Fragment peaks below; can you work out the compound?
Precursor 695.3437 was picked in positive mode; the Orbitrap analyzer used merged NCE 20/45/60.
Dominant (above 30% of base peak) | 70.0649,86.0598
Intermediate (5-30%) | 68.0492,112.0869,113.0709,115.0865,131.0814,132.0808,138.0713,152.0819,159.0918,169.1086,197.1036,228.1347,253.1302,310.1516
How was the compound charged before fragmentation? [M+H]+. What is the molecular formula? C33H43FN10O6. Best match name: Nemifitide. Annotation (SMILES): NC(=O)C(Cc1c[nH]c2ccccc12)NC(=O)CNC(=O)C(CCCN=C(N)N)NC(=O)C1CC(O)CN1C(=O)C(N)Cc1ccc(F)cc1.
